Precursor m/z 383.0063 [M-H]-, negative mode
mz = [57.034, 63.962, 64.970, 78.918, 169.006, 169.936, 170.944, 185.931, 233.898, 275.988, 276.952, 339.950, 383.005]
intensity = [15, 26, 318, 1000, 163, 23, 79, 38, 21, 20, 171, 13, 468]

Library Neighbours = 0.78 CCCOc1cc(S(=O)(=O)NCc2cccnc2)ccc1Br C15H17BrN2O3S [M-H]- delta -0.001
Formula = C15H17BrN2O3S
Smiles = CCCOc1cc(S(=O)(=O)NCc2ccncc2)ccc1Br
Instrument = Orbitrap ID-X
Collision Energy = NCE 20/30/60 merged
